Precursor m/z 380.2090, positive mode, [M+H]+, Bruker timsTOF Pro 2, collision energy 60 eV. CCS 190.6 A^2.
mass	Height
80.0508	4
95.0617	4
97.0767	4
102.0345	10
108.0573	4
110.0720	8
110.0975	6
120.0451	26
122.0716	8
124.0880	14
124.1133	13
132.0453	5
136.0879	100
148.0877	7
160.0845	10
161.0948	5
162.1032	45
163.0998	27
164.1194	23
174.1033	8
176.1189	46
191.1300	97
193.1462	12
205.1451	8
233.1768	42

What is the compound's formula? C21H25N5O2
Name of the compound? 4-({1-[3-(5-cyclopropyl-1H-1,2,4-triazol-3-yl)piperidin-1-yl]-2-methyl-1-oxopropan-2-yl}oxy)benzonitrile
Predicted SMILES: CC(C)(Oc1ccc(C#N)cc1)C(=O)N1CCCC(c2n[nH]c(C3CC3)n2)C1
